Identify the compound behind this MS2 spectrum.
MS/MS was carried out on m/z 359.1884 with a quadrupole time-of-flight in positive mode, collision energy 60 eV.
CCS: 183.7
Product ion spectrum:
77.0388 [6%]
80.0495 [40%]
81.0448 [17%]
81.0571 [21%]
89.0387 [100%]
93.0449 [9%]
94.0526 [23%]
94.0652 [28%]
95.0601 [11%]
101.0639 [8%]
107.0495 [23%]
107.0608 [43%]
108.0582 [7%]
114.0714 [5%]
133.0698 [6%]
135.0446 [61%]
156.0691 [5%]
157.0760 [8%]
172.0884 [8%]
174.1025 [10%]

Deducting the [M+H]+ adduct from the precursor gives 359.1884 - 1.0073 = 358.1811 Da.
The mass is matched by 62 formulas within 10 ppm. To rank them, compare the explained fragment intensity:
C19H23FN4O2 +1.7 ppm, 99%
C16H24F2N4O3 -1.5 ppm, 98%
C17H28FN2O3P -2.9 ppm, 97%
C14H24ClFN8 +4.1 ppm, 97%
C19H26N4OS -4.5 ppm, 97%
Preferred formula C19H23FN4O2 -- +1.7 ppm, RDBE 10, strongest fragment support.
Assigned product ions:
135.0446 C8H7O2+, loss of C11H17FN4
107.0608 C6H7N2+, loss of C13H17FN2O2
94.0652 C6H8N+, loss of C13H16FN3O2
89.0387 C7H5+, loss of C12H19FN4O2
80.0495 C5H6N+, loss of C14H18FN3O2
This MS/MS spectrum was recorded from CN(CC1CC(F)CN1Cc1ncccn1)C(=O)c1cccc(CO)c1, which has the formula C19H23FN4O2.
Stereo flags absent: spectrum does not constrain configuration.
